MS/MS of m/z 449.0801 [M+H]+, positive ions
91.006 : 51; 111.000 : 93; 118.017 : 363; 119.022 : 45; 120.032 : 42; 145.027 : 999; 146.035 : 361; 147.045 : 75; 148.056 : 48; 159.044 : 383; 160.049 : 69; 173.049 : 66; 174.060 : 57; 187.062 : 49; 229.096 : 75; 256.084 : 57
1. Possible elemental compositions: C14H20Cl2F2N4O6 (+0.1 ppm), C19H12F4N6OS (-0.3 ppm), C14H19ClF6O7 (+1.1 ppm), C18H17ClN6O4S (+1.7 ppm); 388 CHNOPSFCl formulas within 10 ppm
2. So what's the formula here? C18H17ClN6O4S
3. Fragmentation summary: 256.084 C12H10N5O2+; 187.062 C9H7N4O+; 111.000 C6H4Cl+
4. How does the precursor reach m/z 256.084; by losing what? C6H8ClNO2S
5. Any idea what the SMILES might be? NC(=O)c1cnn2c(C(=O)N3CCN(S(=O)(=O)c4ccccc4Cl)CC3)ccnc12
6. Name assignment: 7-[4-(2-chlorobenzenesulfonyl)piperazine-1-carbonyl]pyrazolo[1,5-a]pyrimidine-3-carboxamide
7. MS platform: Bruker timsTOF Pro 2
8. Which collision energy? 60 eV
9. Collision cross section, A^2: 203.9
